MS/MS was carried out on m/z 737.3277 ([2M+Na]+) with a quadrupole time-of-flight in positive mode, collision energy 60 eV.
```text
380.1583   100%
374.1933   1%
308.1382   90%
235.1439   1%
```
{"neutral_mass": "357.1689", "formula": "C19H23N3O4", "fragments": "380.1583 C19H23N3NaO4+; 308.1382 C18H18N3O2+", "smiles": "Cc1nn(CCC(=O)O)c(C)c1NC(=O)c1cccc(C2CCOC2)c1"}
